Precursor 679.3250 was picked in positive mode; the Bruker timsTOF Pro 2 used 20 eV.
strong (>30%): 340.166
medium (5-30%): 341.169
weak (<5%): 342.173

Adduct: [2M+H]+
Formula: C19H21N3O3
Fragments: 340.166 C19H22N3O3+
